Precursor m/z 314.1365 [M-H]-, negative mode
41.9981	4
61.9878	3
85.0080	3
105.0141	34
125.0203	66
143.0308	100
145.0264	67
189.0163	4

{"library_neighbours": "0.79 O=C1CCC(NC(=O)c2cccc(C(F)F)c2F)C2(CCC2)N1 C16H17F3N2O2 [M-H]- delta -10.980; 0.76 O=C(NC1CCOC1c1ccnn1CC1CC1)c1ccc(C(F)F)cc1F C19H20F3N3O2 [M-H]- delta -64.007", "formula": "C16H20F3NO2", "rdbe": "6", "smiles": "CC(C)(NC(=O)c1ccc(C(F)F)c(F)c1)C1CCOCC1", "instrument": "Orbitrap ID-X", "collision_energy": "NCE 60"}
